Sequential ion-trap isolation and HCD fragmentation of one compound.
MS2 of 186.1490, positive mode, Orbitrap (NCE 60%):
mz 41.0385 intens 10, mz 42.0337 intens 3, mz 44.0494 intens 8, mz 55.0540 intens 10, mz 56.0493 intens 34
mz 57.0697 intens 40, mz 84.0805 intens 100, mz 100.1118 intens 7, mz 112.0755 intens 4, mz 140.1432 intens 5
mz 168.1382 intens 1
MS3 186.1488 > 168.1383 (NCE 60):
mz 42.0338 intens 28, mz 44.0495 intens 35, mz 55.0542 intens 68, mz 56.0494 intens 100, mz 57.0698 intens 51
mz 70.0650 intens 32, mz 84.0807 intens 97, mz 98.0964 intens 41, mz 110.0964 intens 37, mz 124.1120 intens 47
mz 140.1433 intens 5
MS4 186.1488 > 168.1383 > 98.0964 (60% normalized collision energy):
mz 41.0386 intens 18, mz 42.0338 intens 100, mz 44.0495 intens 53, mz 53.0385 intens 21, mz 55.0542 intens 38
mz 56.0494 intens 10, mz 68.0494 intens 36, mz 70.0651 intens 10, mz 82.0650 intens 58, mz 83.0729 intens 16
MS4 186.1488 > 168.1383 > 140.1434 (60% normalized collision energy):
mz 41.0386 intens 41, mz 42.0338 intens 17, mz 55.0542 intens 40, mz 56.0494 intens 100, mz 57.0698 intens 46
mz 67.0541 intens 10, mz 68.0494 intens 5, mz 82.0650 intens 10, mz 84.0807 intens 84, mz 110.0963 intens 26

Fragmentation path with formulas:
C10H20NO2+ -(H2O)-> C10H18NO+ -(C4H6O)-> C6H12N+
C10H20NO2+ -(H2O)-> C10H18NO+ -(CO)-> C9H18N+
Adduct	[M+H]+
Formula	C10H19NO2
Name	1-isobutylpiperidine-3-carboxylic acid
Smiles	C1CCN(CC(C)C)CC1C(=O)O
